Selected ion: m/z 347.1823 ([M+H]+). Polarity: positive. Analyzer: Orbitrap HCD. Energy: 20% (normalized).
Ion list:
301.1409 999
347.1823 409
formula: C16H22N6O3
smiles: CCOCCn1c(-n2nc(C)c(C)c2C)nc2c1c(=O)[nH]c(=O)n2C
